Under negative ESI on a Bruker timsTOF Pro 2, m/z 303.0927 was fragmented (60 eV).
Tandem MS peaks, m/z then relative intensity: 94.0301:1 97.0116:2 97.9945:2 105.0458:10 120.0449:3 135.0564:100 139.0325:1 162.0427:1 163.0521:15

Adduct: [M-H]-
Formula: C14H16N4O2S
Smiles: Cc1nc(C)c(CC(=O)Nc2nc(C3CC3)cs2)c(=O)[nH]1
Name: N-(4-cyclopropyl-1,3-thiazol-2-yl)-2-(2,4-dimethyl-6-oxo-1,6-dihydropyrimidin-5-yl)acetamide
